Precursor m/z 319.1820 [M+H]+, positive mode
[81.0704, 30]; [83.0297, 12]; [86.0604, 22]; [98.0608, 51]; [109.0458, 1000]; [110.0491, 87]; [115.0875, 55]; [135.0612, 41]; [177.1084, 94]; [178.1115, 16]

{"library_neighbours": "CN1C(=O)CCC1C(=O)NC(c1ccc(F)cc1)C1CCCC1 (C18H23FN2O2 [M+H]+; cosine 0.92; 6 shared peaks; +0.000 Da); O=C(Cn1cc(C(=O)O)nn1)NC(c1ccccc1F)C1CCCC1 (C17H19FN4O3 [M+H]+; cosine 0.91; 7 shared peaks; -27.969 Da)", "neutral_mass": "318.1744", "candidate_formulas": "C18H23FN2O2 (+1.2 ppm), C15H24F2N2O3 (-2.4 ppm), C15H27ClF4 (+3.1 ppm), C15H27FN2O2S (-9.4 ppm); 24 CHNOPSFCl formulas within 10 ppm", "formula": "C18H23FN2O2", "groups": "amide, benzene ring, pyrrolidine, aryl fluoride", "smiles": "C1CCCCC1(C(=O)N1CCC(C(N)=O)C1)c1ccc(F)cc1", "name": "1-[1-(4-fluorophenyl)cyclohexanecarbonyl]pyrrolidine-3-carboxamide", "instrument": "Bruker timsTOF Pro 2", "collision_energy": "40 eV", "ccs": "171.5"}
